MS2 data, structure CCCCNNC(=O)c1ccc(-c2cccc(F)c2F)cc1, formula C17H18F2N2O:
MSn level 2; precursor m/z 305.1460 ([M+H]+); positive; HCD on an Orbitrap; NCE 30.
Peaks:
         MZ rel. int. %
=======================
     45.045           8
     57.070           7
     59.024          18
     72.081           3
    191.067          16
    217.046          22
    249.084         100
    305.146          28
